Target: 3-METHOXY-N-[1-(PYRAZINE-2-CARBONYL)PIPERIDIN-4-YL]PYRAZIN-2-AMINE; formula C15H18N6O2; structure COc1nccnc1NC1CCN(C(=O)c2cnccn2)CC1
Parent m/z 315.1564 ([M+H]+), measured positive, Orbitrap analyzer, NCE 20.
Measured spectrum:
| m/z | rel. int. |
|---|---|
| 315.1568 | 999 |
| 190.0975 | 922 |
| 136.0504 | 332 |
| 67.0540 | 114 |
| 232.0831 | 108 |
| 126.0660 | 102 |
| 125.0344 | 77 |
| 138.0660 | 70 |
| 297.1463 | 68 |
| 84.0806 | 32 |
| 124.0504 | 22 |
